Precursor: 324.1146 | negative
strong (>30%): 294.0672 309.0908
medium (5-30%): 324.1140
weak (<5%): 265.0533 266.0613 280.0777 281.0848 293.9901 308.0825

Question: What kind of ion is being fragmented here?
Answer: [M-H]-
Question: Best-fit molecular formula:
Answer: C18H16FN3O2
Question: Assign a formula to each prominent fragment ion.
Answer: 309.0908 C17H12FN3O2-; 294.0672 C16H9FN3O2-
Question: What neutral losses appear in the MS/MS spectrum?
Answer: CH3 (a methyl radical) to 309.0908
Question: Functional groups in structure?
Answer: methoxy, aniline nitrogen, benzene ring, pyrazole, aryl fluoride
Question: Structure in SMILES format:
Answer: COc1cc2c(cc1OC)-c1[nH]nc(Nc3cccc(F)c3)c1C2
Question: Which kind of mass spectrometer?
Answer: Orbitrap ID-X
Question: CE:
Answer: NCE 30
